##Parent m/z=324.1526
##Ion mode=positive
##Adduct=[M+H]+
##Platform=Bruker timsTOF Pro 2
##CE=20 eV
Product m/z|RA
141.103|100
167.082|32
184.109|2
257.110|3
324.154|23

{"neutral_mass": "323.1445", "formula": "C16H19F2N3O2", "smiles": "O=C(NC(C)c1cccc(F)c1F)N1CC(NC(=O)C2CC2)C1"}
